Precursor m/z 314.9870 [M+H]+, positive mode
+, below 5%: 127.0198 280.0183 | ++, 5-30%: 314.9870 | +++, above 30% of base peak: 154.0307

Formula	C11H8Cl2N4OS
Precursor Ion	C11H9Cl2N4OS+
Smiles	Cc1nnc2sc(COc3ccc(Cl)cc3Cl)nn12
Instrument	Orbitrap ID-X
Collision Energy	NCE 20
